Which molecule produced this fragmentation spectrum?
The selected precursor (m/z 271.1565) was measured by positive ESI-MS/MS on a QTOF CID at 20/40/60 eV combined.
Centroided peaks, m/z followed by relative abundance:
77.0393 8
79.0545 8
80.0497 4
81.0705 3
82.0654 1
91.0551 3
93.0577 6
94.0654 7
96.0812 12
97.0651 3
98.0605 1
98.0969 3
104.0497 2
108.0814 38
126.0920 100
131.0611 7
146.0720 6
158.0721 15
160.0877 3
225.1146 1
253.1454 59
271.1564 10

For [M+H]+ the neutral molecule weighs 271.1565 - 1.0073 = 270.1492.
Mass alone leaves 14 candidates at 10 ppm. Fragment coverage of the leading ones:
C12H19FN4O2 +0.1 ppm, 69%
C13H23N2O2P -1.8 ppm, 68%
C14H23ClN2O -2.5 ppm, 68%
C15H18N4O +4.3 ppm, 100%
The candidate C15H18N4O wins on explained fragment intensity; error +4.3 ppm, RDBE 9.
Going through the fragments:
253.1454 C15H17N4+, loss of water (H2O)
158.0721 C9H8N3+, loss of C6H11NO
126.0920 C7H12NO+, loss of C8H7N3
108.0814 C7H10N+, loss of C8H9N3O
96.0812 C6H10N+, loss of C9H9N3O
The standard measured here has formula C15H18N4O and structure OC1CN(Cc2ncnn2-c2ccccc2)CC12CC2.
Stereochemistry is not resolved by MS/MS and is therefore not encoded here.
